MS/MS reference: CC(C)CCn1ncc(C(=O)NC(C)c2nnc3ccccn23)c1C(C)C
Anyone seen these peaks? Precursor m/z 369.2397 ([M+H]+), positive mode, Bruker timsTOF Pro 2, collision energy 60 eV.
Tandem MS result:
strong (>30%): 120.056 137.071
medium (5-30%): 81.044 92.050 93.045 109.040 109.076 119.060 207.149
weak (<5%): 78.034 122.048 146.071
